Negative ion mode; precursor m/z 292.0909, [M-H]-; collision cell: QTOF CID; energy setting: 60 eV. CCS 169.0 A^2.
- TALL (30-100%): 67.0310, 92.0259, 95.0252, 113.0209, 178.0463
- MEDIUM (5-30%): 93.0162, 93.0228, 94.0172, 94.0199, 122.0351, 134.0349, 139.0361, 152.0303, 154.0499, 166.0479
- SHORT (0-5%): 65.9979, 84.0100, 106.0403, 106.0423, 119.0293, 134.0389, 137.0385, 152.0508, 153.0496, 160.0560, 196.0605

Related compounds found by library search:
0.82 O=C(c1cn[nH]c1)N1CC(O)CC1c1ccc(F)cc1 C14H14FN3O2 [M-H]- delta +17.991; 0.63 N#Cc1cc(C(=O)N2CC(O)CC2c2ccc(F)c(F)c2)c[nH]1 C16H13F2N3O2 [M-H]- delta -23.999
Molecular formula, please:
C14H13F2N3O2
Q: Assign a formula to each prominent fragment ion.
178.0463 C10H6F2N-; 113.0209 C6H3F2-; 92.0259 C4H2N3-
Substructures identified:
amide; alcohol; benzene ring; pyrrolidine; pyrazole; aryl fluoride
Suggested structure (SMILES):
O=C(c1cn[nH]c1)N1CC(O)CC1c1ccc(F)c(F)c1
